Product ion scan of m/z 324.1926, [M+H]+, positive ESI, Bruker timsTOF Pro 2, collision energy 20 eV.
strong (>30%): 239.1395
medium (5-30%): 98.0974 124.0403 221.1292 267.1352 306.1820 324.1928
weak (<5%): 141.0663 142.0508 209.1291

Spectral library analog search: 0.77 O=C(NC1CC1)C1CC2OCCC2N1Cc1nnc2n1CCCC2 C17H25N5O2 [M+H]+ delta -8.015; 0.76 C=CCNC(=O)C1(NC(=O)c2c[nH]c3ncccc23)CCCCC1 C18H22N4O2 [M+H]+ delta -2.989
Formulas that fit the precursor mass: C16H25N3O4 (+2.5 ppm), C14H22FN7O (-5.1 ppm), C17H26FN3S (+6.7 ppm), C15H28F2NO2P (+8.5 ppm); 23 CHNOPSFCl formulas within 10 ppm
Give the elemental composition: C16H25N3O4
Fragmentation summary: 306.1820 C16H24N3O3+; 239.1395 C12H19N2O3+; 221.1292 C12H17N2O2+
Structure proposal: CCCCC(NC(=O)c1nc(C)oc1C)C(O)C(=O)NC1CC1
